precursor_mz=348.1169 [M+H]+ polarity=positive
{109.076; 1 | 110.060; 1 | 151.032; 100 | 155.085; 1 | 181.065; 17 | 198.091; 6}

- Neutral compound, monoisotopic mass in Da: 347.1092
- Formulas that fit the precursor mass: C20H17N3OS (+1.1 ppm), C11H26ClN3O3S2 (-2.3 ppm), C17H15F2N3O3 (+4.3 ppm); 43 CHNOPSFCl formulas within 5 ppm
- Provide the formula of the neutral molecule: C20H17N3OS
- Exercise: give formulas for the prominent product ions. 198.091 C13H12NO+, 181.065 C13H9O+, 151.032 C7H7N2S+
- Proposed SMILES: Cc1ccnc(NC(=S)NC(=O)c2ccc(-c3ccccc3)cc2)c1
- Record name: N-[(4-methylpyridin-2-yl)carbamothioyl]biphenyl-4-carboxamide
- Which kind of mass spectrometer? Orbitrap ID-X
- CE: NCE 30
